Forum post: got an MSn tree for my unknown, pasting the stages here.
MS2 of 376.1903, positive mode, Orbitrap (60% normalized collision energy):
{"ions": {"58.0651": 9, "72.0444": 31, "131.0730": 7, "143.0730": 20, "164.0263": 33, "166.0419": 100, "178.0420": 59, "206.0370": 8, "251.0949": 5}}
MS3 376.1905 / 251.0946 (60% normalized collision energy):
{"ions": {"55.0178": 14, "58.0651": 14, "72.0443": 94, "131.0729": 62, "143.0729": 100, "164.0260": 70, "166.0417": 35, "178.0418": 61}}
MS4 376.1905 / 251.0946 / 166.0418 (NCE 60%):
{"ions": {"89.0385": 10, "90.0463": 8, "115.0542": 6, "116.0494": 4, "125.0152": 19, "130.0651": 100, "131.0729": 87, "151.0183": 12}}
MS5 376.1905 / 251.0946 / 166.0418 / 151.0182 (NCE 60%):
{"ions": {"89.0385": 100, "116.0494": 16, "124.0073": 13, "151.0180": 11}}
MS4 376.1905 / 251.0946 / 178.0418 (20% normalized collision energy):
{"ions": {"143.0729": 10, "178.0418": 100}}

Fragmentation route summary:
C19H27ClN5O+, minus C6H11N3 gives C13H16ClN2O+, minus C4H7NO gives C9H9ClN+, minus CH3 gives C8H6ClN+
C19H27ClN5O+, minus C6H11N3 gives C13H16ClN2O+, minus C3H7NO gives C10H9ClN+
{"adduct": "[M+H]+", "formula": "C19H26ClN5O", "smiles": "CC(C)Cn1ncnc1CN1CC(CC(=O)N(C)C)c2cc(Cl)ccc21"}
